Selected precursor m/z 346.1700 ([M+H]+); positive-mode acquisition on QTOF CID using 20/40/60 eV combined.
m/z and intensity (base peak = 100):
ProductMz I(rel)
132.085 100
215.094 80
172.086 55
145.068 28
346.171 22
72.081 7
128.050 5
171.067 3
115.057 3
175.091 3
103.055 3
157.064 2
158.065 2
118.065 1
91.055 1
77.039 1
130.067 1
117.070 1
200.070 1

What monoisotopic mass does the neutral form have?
345.1623
Key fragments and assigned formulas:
215.094 C11H11N4O+, 172.086 C10H10N3+, 171.067 C9H7N4+, 132.085 C6H14NS+, 128.050 C9H6N+, 72.081 C4H10N+
Assignment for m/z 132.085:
C6H14NS+
The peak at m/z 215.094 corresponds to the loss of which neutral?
C6H13NS
Assigned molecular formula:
C17H23N5OS
Rings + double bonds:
9
Present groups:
urea, thioether, benzene ring
Assigned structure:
CC(NC(=O)N1CCSC(C)(C)C1)c1cccc(-n2cncn2)c1
